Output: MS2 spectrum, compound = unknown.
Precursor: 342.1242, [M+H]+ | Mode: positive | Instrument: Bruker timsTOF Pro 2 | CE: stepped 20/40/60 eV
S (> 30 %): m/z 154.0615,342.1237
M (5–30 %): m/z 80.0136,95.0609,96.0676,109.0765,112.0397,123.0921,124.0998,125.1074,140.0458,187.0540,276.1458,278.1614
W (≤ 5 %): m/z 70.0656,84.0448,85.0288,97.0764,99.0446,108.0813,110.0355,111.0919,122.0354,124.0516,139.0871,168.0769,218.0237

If [M+H]+ is correct, the neutral compound is 342.1242 - 1.0073 = 341.1169 Da.
Tolerance 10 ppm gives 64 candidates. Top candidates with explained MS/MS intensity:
C12H17FN7O2P +1.1 ppm, 87%
C21H15N3O2 +1.5 ppm, 86%
C13H16F5N3O2 +1.9 ppm, 87%
C11H13F2N9O2 +2.6 ppm, 87%
C13H19N5O4S +3.4 ppm, 97%
Fragments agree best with C13H19N5O4S, which has 7 rings plus double bonds and a +3.4 ppm error.
With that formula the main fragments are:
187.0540 C7H11N2O2S+, loss of C6H9N3O2
154.0615 C6H8N3O2+, loss of C7H12N2O2S
125.1074 C7H13N2+, loss of C6H7N3O4S
124.0998 C7H12N2+, loss of C6H8N3O4S
123.0921 C7H11N2+, loss of C6H9N3O4S
109.0765 C6H9N2+, loss of C7H11N3O4S
95.0609 C5H7N2+, loss of C8H13N3O4S
Matched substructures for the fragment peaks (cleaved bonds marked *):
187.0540 *S(=O)(=O)c1c(C)nn(CC)c1C
154.0615 *Nc1cc(C(=O)OC)n(C)n1
125.1074 *c1c(C)nn(CC)c1C
124.0998 *c1c(C)nn(CC)c1C
On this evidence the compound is methyl 3-(1-ethyl-3,5-dimethyl-1H-pyrazole-4-sulfonamido)-1-methyl-1H-pyrazole-5-carboxylate (C13H19N5O4S), SMILES CCn1nc(C)c(S(=O)(=O)Nc2cc(C(=O)OC)n(C)n2)c1C.
